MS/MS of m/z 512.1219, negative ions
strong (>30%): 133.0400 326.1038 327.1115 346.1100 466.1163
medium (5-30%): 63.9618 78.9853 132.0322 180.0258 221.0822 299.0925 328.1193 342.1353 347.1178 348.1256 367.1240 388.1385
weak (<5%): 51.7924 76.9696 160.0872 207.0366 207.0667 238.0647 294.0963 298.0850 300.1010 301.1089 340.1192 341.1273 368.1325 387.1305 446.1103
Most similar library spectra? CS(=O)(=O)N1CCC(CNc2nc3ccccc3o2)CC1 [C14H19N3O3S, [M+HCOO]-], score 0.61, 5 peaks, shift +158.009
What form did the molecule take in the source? [M+HCOO]-
Formula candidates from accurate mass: C20H20F3N5O3S (-0.4 ppm), C17H33Cl2FNO4PS (+1.7 ppm), C14H25N7O7S2 (-4.3 ppm); 158 CHNOPSFCl formulas within 5 ppm
Molecular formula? C20H20F3N5O3S
What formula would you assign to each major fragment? 466.1163 C20H19F3N5O3S-, 446.1103 C20H18F2N5O3S-, 388.1385 C19H17F3N5O-, 368.1325 C19H16F2N5O-, 78.9853 CH3O2S-, 63.9618 O2S-
Observed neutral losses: CH2O2 (formic acid from the adduct) to 466.1163
Assigned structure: FC(F)(F)c1cnc(Nc2ccc(O)cc2)nc1NCc1cccc(N(C)S(C)(=O)=O)c1
Instrument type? Orbitrap ID-X
CE: NCE 15/20/60 merged
